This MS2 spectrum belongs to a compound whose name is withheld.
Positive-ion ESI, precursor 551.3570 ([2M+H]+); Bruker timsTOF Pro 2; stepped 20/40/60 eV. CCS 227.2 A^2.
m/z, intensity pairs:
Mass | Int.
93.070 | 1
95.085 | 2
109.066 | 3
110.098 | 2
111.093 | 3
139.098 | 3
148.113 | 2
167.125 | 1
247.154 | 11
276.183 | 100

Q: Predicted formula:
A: C14H21N5O
Q: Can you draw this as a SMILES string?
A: O=C(C1NCC12CCCC2)N1CCCn2nncc2C1
Q: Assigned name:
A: 1-{4H,5H,6H,7H,8H-[1,2,3]triazolo[1,5-a][1,4]diazepine-5-carbonyl}-2-azaspiro[3.4]octane
